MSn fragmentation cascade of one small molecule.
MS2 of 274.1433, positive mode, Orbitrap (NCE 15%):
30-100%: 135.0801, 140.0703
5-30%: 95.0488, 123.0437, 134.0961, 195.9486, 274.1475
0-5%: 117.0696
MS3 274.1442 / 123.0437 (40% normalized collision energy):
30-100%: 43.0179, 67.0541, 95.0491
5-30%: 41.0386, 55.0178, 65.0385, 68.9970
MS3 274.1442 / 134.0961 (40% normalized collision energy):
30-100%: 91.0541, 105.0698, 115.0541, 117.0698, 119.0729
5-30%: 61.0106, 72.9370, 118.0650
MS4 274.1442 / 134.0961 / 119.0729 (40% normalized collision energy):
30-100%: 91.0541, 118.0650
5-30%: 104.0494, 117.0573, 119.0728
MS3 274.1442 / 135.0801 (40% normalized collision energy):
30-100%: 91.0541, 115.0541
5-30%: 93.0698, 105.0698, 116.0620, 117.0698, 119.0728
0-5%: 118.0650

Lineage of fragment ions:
C16H20NO3+, minus C9H13NO gives C7H7O2+
C16H20NO3+, minus C7H8O3 gives C9H12N+, minus CH3 gives C8H9N+
C16H20NO3+, minus C7H9NO2 gives C9H11O+
Q: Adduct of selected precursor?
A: [M+H]+
Q: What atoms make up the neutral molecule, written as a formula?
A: C16H19NO3
Q: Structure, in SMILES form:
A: C(O)C(NC(=O)Cc1ccc(C)o1)c1ccccc1C
